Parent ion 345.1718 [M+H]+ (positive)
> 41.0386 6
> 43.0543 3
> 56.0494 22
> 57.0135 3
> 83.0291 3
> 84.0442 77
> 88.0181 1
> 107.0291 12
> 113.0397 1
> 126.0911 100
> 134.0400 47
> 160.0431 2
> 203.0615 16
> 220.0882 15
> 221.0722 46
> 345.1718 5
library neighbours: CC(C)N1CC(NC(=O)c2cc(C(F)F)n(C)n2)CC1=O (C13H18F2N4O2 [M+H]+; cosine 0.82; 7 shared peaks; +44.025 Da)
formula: C18H21FN4O2
precursor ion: C18H22FN4O2+
fragments: 220.0882 C11H11FN3O+; 203.0615 C11H8FN2O+; 126.0911 C7H12NO+; 84.0442 C4H6NO+; 56.0494 C3H6N+
smiles: CC(C)N1CC(NC(=O)c2cc(-c3ccc(F)cc3)n(C)n2)CC1=O
instrument: Orbitrap ID-X, MSn scans merged into one pseudo-MS2
collision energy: stepped or merged NCE 20/30/40/60
